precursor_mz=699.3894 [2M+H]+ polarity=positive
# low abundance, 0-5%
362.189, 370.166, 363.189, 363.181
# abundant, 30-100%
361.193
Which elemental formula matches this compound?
C20H23N5O
What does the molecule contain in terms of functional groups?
amide, tertiary amine, nitrile, benzene ring, pyridine, piperazine
Molecular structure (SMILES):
CN1CCN(CCNC(=O)c2ccc(C#N)cn2)C(c2ccccc2)C1
Instrument:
Bruker timsTOF Pro 2
Energy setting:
40 eV
CCS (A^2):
266.5
